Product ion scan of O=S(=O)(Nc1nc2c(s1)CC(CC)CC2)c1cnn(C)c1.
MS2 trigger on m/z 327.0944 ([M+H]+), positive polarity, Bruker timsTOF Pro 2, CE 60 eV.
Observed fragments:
Large (>30%) | 126.025
Medium (5-30%) | 84.003 99.014
Small (<5%) | 82.053 86.006 125.017 153.049 182.088
Ion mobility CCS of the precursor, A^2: 177.6
